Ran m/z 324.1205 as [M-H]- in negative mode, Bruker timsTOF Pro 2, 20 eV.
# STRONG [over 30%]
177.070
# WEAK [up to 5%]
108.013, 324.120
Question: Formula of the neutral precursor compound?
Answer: C12H21F2N3O3S
Question: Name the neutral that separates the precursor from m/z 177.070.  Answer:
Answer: C6H7F2NO
Question: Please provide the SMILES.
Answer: CCNS(=O)(=O)C1CCN(C(=O)NCC2(C(F)F)CC2)C1
